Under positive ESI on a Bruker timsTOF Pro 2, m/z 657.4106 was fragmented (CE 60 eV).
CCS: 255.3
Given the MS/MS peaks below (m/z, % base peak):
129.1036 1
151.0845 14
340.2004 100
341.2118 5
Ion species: [2M+Na]+. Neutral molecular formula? C18H27N3O2. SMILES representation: CCC(Cc1ccc(C)cc1)NC(=O)N1CCCC1C(=O)NC. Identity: N2-methyl-N1-[1-(4-methylphenyl)butan-2-yl]pyrrolidine-1,2-dicarboxamide.
